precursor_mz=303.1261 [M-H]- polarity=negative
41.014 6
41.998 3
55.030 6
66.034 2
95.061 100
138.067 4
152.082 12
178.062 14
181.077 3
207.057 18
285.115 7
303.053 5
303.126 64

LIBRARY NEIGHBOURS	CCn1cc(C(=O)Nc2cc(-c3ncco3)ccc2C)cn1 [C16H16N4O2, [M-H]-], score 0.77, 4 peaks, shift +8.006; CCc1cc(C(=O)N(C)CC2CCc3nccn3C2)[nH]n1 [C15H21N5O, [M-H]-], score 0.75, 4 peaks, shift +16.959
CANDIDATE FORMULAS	C15H17FN4O2 (-0.6 ppm), C17H21ClN2O (-2.8 ppm), C18H16N4O (+3.2 ppm), C8H14F2N10O (+4.5 ppm); 19 CHNOPSFCl formulas within 5 ppm
FORMULA	C15H17FN4O2
PRECURSOR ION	C15H16FN4O2-
SMILES	Cc1nc(N)n(CC(=O)NCc2ccc(F)cc2)c(=O)c1C
INSTRUMENT	Orbitrap ID-X
COLLISION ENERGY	merged NCE 20/30/60
